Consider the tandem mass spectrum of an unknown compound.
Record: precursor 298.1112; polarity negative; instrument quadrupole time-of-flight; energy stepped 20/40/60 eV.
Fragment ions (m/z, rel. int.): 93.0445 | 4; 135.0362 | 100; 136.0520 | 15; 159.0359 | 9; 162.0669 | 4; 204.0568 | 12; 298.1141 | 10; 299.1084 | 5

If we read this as [M-H]-, the neutral should be 298.1112 + 1.0073 = 299.1185 Da.
Of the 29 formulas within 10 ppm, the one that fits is C15H14FN5O (+0.8 ppm, RDBE 11).
Annotated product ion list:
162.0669 C8H8N3O-, loss of C7H5FN2
159.0359 C9H4FN2-, loss of C6H9N3O
136.0520 C6H6N3O-, loss of C9H7FN2
135.0362 C7H4FN2-, loss of C8H9N3O
93.0445 C5H5N2-, loss of C10H8FN3O
Fragment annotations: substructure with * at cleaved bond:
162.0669 *CCN(CC*)C(=O)c1cc[nH]n1
135.0362 *N(*)c1cccc(F)c1C#N
Verdict: N#Cc1c(F)cccc1N1CCN(C(=O)c2cc[nH]n2)CC1 (formula C15H14FN5O).
